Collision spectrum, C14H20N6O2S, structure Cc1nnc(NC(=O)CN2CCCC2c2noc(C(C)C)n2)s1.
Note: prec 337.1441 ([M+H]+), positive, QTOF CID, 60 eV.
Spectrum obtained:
M/Z;Relative %;Ion
70.0657;9;C4H8N+
80.0499;6;C5H6N+
82.0661;70;C5H8N+
84.0812;4;C5H10N+
99.0015;27;C3H3N2S+
110.0607;100;C6H8NO+
116.0281;4;C3H6N3S+
124.0871;10;C6H10N3+
128.0283;19;C4H6N3S+
142.0078;32;C4H4N3OS+
